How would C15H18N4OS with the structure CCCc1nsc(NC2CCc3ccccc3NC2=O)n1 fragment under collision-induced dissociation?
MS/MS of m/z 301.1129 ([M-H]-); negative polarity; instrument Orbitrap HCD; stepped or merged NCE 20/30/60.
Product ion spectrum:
41.014 ... 22%, 112.981 ... 14%, 142.044 ... 21%, 200.082 ... 95%, 301.112 ... 100%
